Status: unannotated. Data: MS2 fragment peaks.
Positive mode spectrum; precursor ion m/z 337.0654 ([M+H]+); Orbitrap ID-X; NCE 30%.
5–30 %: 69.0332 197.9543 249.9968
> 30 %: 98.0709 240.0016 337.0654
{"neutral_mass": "336.0586", "precursor_ion": "C14H18BrN4O+", "formula": "C14H17BrN4O", "rdbe": "8", "smiles": "Cc1nc(C)n(CC(C)C(=O)Nc2ccc(Br)cc2)n1"}
